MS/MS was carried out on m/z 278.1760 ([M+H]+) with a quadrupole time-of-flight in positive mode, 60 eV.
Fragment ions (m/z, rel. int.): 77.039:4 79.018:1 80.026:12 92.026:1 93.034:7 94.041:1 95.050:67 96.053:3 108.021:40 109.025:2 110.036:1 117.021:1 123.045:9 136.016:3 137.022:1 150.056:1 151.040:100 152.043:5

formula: C16H23NO3
smiles: COc1ccc(C(=O)NCC2CC2)c(OCC(C)C)c1
